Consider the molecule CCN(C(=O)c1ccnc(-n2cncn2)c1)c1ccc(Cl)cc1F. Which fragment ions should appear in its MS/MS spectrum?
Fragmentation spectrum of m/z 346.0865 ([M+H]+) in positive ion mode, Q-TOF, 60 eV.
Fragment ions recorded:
dominant (over 30%): 119.048 144.002 171.997. intermediate (5 to 30%): 77.027 78.035 91.029 92.038 118.041 123.996 146.036 158.017 172.033 186.060 199.067 213.047 214.053.
